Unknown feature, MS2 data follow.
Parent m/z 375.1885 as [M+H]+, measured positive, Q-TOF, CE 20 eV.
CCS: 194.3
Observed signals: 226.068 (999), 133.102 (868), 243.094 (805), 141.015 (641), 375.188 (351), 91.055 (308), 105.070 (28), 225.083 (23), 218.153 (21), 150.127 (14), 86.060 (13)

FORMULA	C21H24F2N2O2
GROUPS	amide, benzene ring, aryl fluoride
SMILES	CC(C)C(NC(=O)CCCNC(=O)c1ccc(F)cc1F)c1ccccc1
